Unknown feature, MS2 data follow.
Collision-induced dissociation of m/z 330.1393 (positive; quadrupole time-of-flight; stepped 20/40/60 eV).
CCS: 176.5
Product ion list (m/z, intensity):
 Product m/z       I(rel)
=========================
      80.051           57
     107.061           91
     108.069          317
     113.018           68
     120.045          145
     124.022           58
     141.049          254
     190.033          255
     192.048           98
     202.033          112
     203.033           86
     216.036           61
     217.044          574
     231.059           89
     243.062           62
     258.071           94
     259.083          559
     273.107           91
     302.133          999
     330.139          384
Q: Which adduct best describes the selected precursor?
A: [M+H]+
Q: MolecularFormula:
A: C16H19N5OS
Q: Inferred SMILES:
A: CCCOc1ccccc1-c1nc(-c2cn(CCN)nn2)cs1
